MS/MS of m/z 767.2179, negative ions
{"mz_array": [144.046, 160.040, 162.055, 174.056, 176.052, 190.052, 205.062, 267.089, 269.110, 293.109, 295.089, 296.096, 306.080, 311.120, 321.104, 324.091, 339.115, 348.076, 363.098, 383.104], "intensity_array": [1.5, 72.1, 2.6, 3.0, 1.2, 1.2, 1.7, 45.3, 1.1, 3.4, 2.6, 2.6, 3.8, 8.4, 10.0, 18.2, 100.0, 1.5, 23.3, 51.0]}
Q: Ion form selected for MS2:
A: [2M-H]-
Q: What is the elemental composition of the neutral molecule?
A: C20H17FN2O5
Q: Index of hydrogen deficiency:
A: 13
Q: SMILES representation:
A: CC1Oc2c(cccc2C(=O)N2CCc3c(F)ccc(C(=O)O)c3C2)NC1=O
Q: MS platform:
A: Bruker timsTOF Pro 2
Q: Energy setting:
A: 60 eV
Q: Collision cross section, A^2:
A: 256.6
